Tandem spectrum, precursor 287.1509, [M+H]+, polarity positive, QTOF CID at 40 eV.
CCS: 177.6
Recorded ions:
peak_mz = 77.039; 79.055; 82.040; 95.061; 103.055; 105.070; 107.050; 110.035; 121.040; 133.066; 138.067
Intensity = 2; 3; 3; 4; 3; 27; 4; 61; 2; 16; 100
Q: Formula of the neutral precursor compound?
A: C15H18N4O2
Q: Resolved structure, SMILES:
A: C1(NC(=O)Nc2cnn(CC)c2)COc2ccccc2C1
